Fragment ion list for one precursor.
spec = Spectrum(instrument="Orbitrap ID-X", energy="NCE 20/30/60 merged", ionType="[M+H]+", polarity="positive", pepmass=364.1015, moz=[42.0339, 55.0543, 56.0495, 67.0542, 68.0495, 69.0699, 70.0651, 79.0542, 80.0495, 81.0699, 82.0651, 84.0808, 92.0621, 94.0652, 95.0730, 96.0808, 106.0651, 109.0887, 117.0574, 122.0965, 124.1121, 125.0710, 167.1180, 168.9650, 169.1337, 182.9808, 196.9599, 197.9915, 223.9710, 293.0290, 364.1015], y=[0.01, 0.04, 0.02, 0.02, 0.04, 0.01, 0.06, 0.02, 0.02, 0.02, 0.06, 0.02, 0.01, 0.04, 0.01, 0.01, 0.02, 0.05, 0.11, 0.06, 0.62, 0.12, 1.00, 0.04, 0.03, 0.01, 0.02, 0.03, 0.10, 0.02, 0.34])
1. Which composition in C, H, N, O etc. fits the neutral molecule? C17H22BrN3O
2. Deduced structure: CC1CN(C2CC2)CC1NC(=O)N1Cc2ccc(Br)cc2C1
